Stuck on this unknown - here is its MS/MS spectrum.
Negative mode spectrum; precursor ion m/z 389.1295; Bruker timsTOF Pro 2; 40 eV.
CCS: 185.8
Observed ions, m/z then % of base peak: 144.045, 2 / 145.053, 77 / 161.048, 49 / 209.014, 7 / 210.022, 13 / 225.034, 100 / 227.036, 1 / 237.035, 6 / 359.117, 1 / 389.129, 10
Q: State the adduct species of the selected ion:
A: [M-H]-
Q: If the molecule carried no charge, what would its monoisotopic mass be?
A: 390.1362
Q: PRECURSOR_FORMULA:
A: C18H21N4O4S-
Q: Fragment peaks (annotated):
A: 225.034 C9H9N2O3S-, 210.022 C9H8NO3S-
Q: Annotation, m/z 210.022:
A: C9H8NO3S-
Q: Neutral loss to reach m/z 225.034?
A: C9H12N2O
Q: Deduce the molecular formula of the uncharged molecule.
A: C18H22N4O4S
Q: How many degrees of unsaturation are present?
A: 10
Q: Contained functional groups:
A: lactam, alcohol, sulfonamide, benzene ring, pyrrolidine, pyrazole
Q: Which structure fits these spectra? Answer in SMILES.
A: Cn1cc(C2CN(S(=O)(=O)c3ccc4c(c3)CCC(=O)N4)CC2CO)cn1
